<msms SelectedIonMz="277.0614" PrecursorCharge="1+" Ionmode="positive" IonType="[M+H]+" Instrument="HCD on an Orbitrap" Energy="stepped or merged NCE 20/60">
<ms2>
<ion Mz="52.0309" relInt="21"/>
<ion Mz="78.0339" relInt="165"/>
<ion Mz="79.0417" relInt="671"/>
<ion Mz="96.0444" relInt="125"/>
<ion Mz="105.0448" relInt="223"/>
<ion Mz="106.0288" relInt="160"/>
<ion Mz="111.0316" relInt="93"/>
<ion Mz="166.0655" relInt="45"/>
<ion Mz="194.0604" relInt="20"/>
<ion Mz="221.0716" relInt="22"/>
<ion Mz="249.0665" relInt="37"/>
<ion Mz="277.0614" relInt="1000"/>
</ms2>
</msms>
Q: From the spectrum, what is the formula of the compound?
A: C16H8N2O3
Q: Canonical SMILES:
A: c1ccc(-c2nc3c(o2)C(=O)c2ccccc2C3=O)cn1
Q: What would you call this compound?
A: SJB3-019A
